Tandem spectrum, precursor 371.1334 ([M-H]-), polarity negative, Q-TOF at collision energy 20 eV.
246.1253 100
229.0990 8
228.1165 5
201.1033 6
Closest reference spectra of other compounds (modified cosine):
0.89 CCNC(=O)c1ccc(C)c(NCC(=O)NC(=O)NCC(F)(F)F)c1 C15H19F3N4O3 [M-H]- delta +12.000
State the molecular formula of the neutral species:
C16H19F3N4O3
Present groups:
amide; imide; aniline nitrogen; urea; benzene ring; trifluoromethyl
What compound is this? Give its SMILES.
Cc1ccc(C(=O)NC2CC2)cc1NCC(=O)NC(=O)NCC(F)(F)F
